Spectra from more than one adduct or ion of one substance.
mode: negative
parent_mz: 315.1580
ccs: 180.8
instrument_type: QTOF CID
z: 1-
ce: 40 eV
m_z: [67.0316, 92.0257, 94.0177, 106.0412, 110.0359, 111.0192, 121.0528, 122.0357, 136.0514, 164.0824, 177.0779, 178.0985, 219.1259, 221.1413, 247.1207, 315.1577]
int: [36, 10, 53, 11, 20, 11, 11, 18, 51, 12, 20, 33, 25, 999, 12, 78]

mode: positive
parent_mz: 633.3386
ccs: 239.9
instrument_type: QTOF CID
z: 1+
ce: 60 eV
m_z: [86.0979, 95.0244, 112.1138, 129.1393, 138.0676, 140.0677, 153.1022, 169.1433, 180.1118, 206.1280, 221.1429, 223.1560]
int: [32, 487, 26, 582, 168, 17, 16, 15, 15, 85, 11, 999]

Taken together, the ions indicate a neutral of 316.1653 from 315.1580 as [M-H]-; 316.1657 from 633.3386 as [2M+H]+.
Formula: C15H20N6O2
Fragments: from the [2M+H]+ precursor, 223.1560 C11H19N4O+; 206.1280 C11H16N3O+; 138.0676 C6H8N3O+; 129.1393 C7H17N2+; 95.0244 C4H3N2O+
Smiles: CCCC1CN(C(=O)c2cn[nH]c2)CCN1C(=O)c1cn[nH]c1
